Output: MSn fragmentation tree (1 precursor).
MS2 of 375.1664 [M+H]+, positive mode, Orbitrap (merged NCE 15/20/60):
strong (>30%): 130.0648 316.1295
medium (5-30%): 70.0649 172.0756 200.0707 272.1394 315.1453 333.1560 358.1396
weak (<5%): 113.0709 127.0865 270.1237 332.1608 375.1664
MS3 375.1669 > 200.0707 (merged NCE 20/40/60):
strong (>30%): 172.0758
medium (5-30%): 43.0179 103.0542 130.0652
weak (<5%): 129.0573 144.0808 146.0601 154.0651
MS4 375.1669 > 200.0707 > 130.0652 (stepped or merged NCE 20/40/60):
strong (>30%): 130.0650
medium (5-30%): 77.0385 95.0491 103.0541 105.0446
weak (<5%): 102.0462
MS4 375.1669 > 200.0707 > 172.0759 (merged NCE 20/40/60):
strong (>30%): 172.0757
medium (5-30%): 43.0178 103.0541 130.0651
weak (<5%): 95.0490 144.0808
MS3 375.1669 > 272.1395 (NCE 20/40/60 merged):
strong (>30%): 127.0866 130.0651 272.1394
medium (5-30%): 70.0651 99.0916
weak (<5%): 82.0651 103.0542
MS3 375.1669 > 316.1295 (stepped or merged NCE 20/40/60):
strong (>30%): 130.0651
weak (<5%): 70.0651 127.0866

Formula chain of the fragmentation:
C18H23N4O5+ -(C6H13N3O3)-> C12H10NO2+ -(C3H2O2)-> C9H8N+
C18H23N4O5+ -(C6H13N3O3)-> C12H10NO2+ -(CO)-> C11H10NO+
C18H23N4O5+ -(C3H5NO3)-> C15H18N3O2+
C18H23N4O5+ -(C2H5NO)-> C16H18N3O4+
Q: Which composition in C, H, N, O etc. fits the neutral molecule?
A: C18H22N4O5
Q: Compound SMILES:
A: CC(=O)c1cn(CC(=O)NC(CCCNC(N)=O)C(=O)O)c2ccccc12
